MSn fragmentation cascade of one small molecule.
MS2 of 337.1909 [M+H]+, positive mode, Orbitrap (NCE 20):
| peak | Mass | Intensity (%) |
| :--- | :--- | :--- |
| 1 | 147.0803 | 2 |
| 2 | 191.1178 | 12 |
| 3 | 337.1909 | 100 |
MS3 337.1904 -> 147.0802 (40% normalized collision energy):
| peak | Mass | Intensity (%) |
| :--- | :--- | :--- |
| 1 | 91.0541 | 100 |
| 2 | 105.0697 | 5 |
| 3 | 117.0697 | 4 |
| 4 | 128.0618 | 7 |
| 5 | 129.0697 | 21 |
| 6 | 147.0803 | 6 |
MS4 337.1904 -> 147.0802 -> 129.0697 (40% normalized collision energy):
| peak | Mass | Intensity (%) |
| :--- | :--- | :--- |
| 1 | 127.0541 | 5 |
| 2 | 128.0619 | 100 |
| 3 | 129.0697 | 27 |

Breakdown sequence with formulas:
C21H25N2O2+ -(C11H14N2O)-> C10H11O+ -(H2O)-> C10H9+
1. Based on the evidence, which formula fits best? C21H24N2O2
2. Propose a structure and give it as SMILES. CCN1C(=O)CCc2cc(NC(=O)CCCc3ccccc3)ccc21
